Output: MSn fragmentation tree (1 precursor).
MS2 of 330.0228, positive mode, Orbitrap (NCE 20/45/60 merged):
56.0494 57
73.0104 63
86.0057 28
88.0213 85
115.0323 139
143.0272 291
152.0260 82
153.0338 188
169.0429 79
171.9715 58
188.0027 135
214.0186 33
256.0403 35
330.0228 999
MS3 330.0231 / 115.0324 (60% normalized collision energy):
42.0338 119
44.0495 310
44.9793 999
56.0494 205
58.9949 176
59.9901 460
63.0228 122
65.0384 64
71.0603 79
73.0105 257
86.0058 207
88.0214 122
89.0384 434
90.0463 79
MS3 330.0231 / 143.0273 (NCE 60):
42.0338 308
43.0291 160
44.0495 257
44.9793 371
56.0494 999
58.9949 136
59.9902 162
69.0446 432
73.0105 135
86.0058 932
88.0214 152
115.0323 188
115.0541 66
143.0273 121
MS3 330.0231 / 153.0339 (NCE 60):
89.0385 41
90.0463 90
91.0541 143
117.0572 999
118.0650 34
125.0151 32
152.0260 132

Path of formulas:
C13H14Cl2N3OS+, minus C9H7Cl2NO gives C4H7N2S+
C13H14Cl2N3OS+, minus C8H7Cl2N gives C5H7N2OS+
1. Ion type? [M+H]+
2. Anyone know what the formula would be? C13H13Cl2N3OS
3. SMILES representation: c1(Cl)ccc(N2CCN(C3=NC(=O)CS3)CC2)cc1Cl
4. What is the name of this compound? 2-[4-(3,4-dichlorophenyl)-1-piperazinyl]-1,3-thiazol-4(5H)-one
